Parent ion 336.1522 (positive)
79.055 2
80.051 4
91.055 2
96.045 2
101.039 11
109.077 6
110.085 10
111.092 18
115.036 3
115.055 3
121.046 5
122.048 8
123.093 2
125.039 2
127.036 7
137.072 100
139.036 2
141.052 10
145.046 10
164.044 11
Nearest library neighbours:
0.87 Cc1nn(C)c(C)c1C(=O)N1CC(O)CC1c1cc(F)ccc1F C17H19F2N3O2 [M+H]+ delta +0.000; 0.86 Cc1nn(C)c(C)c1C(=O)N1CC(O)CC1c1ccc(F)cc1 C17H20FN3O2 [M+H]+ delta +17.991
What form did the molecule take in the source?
[M+H]+
Uncharged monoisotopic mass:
335.1445
Proposed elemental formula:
C17H19F2N3O2
Annotated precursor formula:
C17H20F2N3O2+
Peak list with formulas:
141.052 C8H7F2+; 111.092 C6H11N2+; 110.085 C6H10N2+
Give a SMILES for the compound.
c1(C(=O)N2CC(O)CC2c2ccc(F)c(F)c2)c(C)nn(C)c1C
Instrument:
Bruker timsTOF Pro 2
Which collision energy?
60 eV
Collision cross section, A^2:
173.2
